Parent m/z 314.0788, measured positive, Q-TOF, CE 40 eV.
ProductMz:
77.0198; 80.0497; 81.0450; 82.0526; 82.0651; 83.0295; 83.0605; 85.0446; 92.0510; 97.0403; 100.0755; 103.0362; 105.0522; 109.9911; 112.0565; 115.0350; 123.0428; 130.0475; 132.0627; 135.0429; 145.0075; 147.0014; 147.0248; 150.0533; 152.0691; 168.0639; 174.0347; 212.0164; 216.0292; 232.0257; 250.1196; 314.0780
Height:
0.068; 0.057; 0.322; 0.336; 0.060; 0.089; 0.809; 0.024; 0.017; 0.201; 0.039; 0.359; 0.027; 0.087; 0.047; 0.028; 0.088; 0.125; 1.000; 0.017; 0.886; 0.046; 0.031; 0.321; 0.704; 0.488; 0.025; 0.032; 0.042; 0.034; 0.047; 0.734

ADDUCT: [M+H]+
NEUTRAL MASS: 313.0708
CANDIDATE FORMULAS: C10H14F3N3O3S (+2.3 ppm), C8H17ClN5O4P (+2.7 ppm), C10H17FNO7P (-3.7 ppm), C10H11F4N3O4 (+9.4 ppm); 59 CHNOPSFCl formulas within 10 ppm
FORMULA: C10H14F3N3O3S
SMILES: Cn1nccc1S(=O)(=O)N1CCC(O)(C(F)(F)F)CC1
